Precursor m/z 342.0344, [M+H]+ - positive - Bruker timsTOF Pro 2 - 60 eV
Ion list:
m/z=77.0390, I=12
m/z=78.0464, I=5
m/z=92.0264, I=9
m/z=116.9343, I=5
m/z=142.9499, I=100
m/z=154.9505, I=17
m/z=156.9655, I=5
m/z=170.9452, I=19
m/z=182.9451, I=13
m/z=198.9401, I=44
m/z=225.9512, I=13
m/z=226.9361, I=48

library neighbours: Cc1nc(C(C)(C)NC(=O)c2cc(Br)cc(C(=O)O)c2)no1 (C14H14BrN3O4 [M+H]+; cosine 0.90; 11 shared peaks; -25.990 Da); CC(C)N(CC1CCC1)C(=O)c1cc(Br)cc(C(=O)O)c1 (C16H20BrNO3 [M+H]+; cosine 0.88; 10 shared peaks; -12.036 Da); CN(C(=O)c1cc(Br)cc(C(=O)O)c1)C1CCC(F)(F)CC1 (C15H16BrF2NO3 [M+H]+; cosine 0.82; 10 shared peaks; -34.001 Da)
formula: C14H16BrNO4
precursor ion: C14H17BrNO4+
diagnostic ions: 77.0390 = phenyl
smiles: CC1(NC(=O)c2cc(Br)cc(C(=O)O)c2)CCCOC1
